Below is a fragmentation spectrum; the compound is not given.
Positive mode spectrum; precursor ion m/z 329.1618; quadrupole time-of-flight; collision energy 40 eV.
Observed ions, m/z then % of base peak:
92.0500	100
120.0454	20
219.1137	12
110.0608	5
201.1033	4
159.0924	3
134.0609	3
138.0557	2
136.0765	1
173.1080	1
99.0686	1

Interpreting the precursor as [M+H]+ gives M = 329.1618 - 1.0073, i.e. 328.1545 Da.
With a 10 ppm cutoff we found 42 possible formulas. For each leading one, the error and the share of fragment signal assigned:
C14H21FN4O4 -0.5 ppm, 100%
C15H25N2O4P -2.0 ppm, 100%
C17H20N4O3 +3.0 ppm, 100%
C12H21ClN8O +5.6 ppm, 100%
C11H21N8O2P +6.1 ppm, 100%
Candidate C17H20N4O3 preferred (+3.0 ppm, RDBE 10); candidates such as C14H21FN4O4 achieve the same coverage only with more heteroatom kinds.
Interpreting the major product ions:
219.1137 C12H15N2O2+, loss of C5H6N2O
201.1033 C12H13N2O+, loss of C5H8N2O2
159.0924 C10H11N2+, loss of C7H10N2O3
120.0454 C7H6NO+, loss of C10H15N3O2
110.0608 C6H8NO+, loss of C11H13N3O2
92.0500 C6H6N+, loss of C11H15N3O3
What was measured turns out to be Cc1cccc(C(=O)N2CCOC(C)C2c2nc(C3CC3)no2)n1, i.e. C17H20N4O3.
